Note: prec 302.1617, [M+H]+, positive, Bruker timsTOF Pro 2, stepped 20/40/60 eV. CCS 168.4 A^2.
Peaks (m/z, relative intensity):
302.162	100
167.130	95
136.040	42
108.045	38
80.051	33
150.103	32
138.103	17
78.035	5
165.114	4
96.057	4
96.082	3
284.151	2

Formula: C15H19N5O2
Groups: amide, pyridine
Smiles: O=C(Cn1ccccc1=O)NCc1nnc2n1CCCCC2
